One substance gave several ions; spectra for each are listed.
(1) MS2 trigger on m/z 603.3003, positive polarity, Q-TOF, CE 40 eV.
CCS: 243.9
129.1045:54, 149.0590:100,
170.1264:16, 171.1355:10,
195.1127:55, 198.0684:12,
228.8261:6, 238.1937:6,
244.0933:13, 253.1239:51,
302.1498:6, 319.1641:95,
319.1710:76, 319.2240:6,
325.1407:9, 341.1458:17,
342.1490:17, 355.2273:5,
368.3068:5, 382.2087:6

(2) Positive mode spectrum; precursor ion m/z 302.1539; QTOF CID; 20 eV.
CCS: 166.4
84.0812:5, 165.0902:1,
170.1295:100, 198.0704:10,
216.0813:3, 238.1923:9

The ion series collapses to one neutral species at 301.1465 from 603.3003 as [2M+H]+, 301.1466 from 302.1539 as [M+H]+.
Molecular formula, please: C13H23N3O3S. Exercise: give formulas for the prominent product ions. from the [M+H]+ precursor, 198.0704 C8H12N3OS+; 170.1295 C8H16N3O+; 84.0812 C5H10N+. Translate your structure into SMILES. CC1(CS(=O)(=O)N2CCCC(N3CCNC3=O)C2)CC1.
